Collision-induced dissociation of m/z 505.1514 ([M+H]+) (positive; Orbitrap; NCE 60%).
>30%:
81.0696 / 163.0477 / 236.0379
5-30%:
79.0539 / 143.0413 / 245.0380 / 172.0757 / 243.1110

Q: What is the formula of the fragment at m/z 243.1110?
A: C12H14F3N2+
Q: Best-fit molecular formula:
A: C24H23F3N4O3S
Q: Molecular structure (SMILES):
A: NC(=O)c1cc(-c2ccc(S(=O)(=O)C3CCC(Nc4ccc(C(F)(F)F)cn4)CC3)cc2)ccn1
Q: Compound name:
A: CCR6 inhibitor 1
